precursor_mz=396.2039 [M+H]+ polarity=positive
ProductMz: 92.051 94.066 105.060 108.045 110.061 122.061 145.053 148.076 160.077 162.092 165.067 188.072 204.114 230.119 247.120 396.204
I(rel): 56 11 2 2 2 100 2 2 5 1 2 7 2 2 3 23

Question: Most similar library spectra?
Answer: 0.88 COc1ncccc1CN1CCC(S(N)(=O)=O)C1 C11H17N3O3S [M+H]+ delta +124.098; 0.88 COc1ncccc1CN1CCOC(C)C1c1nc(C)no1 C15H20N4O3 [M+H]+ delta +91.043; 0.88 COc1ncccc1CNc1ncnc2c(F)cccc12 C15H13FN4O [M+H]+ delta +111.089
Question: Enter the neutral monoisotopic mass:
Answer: 395.1957
Question: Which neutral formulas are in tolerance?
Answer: C18H26FN5O4 (-0.7 ppm), C20H33Cl2F2N (+2.1 ppm), C21H25N5O3 (+2.2 ppm), C10H27F2N7O7 (+6.6 ppm), C15H29F4NO6 (+8.9 ppm); 62 CHNOPSFCl formulas within 10 ppm
Question: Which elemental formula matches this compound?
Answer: C21H25N5O3
Question: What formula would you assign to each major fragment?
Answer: 122.061 C7H8NO+, 94.066 C6H8N+, 92.051 C6H6N+
Question: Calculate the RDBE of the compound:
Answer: 12
Question: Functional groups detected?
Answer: amide, methoxy, benzene ring, pyridine
Question: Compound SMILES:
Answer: CCc1c(C(=O)NCc2cccnc2OC)nnn1-c1ccc(OC(C)C)cc1
Question: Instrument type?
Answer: Bruker timsTOF Pro 2
Question: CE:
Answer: stepped 20/40/60 eV
Question: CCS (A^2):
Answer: 213.5
